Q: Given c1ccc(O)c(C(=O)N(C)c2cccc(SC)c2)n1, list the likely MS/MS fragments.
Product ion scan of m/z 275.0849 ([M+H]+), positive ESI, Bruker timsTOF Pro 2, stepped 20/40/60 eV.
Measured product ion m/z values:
30-100%: 94.0293 [C5H4NO+], 122.0244 [C6H4NO2+], 139.0458 [C7H9NS+], 154.0692 [C8H12NS+]
5-30%: 66.0342 [C4H4N+], 106.0658 [C7H8N+], 156.0662, 275.0850 [C14H15N2O2S+]
0-5%: 67.0180, 93.0577, 141.0431, 228.0896 [C13H12N2O2+]
CCS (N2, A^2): 157.7
